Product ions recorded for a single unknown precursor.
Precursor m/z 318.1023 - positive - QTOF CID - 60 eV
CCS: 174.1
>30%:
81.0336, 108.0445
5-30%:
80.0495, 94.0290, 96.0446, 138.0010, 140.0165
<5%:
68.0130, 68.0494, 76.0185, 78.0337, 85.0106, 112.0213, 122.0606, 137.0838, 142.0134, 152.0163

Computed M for [M+H]+: 318.1023 - 1.0073 = 317.0950
54 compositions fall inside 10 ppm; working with C14H15N5O2S (+1.2 ppm; RDBE 10).
Peak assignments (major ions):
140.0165 C6H6NOS+, loss of C8H10N4O
108.0445 C6H6NO+, loss of C8H10N4OS
96.0446 C5H6NO+, loss of C9H10N4OS
94.0290 C5H4NO+, loss of C9H12N4OS
81.0336 C5H5O+, loss of C9H11N5OS
Which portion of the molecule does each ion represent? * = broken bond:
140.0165 *Oc1ccc(CS*)nc1
96.0446 *Oc1ccc(*)nc1
94.0290 *Oc1ccc(*)nc1
81.0336 *Cc1ccco1
Conclusion: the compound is O(CC)c1ccc(CSc2nnnn2Cc2ccco2)nc1, formula C14H15N5O2S.
